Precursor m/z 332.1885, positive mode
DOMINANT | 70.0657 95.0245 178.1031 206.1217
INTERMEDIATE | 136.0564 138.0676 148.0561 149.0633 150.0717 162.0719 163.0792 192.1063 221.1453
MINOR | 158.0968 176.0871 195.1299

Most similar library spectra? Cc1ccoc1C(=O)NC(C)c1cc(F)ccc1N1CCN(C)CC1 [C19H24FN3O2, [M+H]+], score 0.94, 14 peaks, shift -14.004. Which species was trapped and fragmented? [M+H]+. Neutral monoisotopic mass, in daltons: 331.1808. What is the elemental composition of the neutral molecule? C17H22FN5O. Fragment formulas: 206.1217 C12H15FN2+; 178.1031 C11H13FN+; 95.0245 C4H3N2O+. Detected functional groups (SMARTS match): amide; tertiary amine; aniline nitrogen; benzene ring; piperazine; pyrazole; aryl fluoride. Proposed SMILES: CC(NC(=O)c1cc[nH]n1)c1cc(F)ccc1N1CCN(C)CC1. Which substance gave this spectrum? N-{1-[5-fluoro-2-(4-methylpiperazin-1-yl)phenyl]ethyl}-1H-pyrazole-3-carboxamide. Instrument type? Bruker timsTOF Pro 2. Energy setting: 40 eV. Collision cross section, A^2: 176.8.
